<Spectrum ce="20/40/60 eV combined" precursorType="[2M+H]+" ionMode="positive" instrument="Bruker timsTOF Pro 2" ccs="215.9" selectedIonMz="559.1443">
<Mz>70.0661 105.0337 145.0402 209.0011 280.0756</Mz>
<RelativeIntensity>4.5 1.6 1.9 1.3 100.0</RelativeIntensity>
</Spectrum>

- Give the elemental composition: C12H13N3O3S
- Ring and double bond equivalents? 8
- Functional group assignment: sulfonamide; benzene ring; pyrrolidine
- Predicted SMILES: c1ccc(S(=O)(=O)N2CCCC2)cc1-c1nnco1
